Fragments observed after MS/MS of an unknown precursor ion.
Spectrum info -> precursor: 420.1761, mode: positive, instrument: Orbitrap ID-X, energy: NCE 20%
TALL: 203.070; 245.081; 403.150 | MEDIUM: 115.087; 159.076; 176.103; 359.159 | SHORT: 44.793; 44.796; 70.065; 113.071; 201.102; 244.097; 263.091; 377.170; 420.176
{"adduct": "[M+H]+", "formula": "C20H25N3O7", "name": "EiM08-08815", "smiles": "COc1cc2oc(=O)cc(C)c2cc1CCC(=O)NC(CCCNC(N)=O)C(=O)O"}
